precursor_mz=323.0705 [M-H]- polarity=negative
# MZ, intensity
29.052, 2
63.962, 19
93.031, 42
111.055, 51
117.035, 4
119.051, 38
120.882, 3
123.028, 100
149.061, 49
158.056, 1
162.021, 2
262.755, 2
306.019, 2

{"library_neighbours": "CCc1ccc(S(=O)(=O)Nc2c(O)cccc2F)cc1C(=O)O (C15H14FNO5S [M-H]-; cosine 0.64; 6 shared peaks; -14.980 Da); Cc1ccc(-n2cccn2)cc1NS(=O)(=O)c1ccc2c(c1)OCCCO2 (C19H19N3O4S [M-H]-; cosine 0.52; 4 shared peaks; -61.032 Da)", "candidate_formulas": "C14H16N2O5S (-0.7 ppm), C11H18Cl2F4N2 (-1.7 ppm), C9H19F3N2O3S2 (-3.5 ppm), C16H18Cl2N2O (-5.7 ppm), C14H16F4O2S (-9.1 ppm); 87 CHNOPSFCl formulas within 10 ppm", "formula": "C14H16N2O5S", "fragments": "149.061 C9H9O2-, 123.028 C7H7S-, 119.051 C8H7O-, 117.035 C8H5O-, 111.055 C5H7N2O-, 63.962 O2S-", "smiles": "CCc1oncc1NS(=O)(=O)c1cc(C)c(C)c(C(=O)O)c1", "name": "5-[(5-ethyl-1,2-oxazol-4-yl)sulfamoyl]-2,3-dimethylbenzoic acid", "instrument": "Bruker timsTOF Pro 2", "collision_energy": "60 eV", "ccs": "184.6"}
